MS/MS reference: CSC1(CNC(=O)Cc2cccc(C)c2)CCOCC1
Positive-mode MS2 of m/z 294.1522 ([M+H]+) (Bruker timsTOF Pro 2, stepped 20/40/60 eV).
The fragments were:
67.0545 7 C5H7+
69.0692 3 C5H9+
77.0387 18 C6H5+
79.0542 20 C6H7+
81.0577 4
84.0805 12 C5H10N+
96.0813 17 C6H10N+
97.0649 92 C6H9O+
103.0538 8 C8H7+
105.0701 100 C8H9+
114.0909 23 C6H12NO+
115.0582 4 C6H11S+
145.0687 29 C7H13OS+
150.0924 14 C9H12NO+
216.1396 20 C14H18NO+
246.1483 59 C15H20NO2+
CCS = 169.2
